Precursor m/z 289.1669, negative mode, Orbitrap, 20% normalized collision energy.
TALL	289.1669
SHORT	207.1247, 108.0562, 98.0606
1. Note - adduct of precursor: [M-H]-
2. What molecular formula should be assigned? C15H22N4O2
3. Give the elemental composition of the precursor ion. C15H21N4O2-
4. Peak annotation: 207.1247 C10H15N4O-
5. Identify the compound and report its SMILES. n1c(NC2COCCC2NC(=O)C2CC2C)ccnc1C
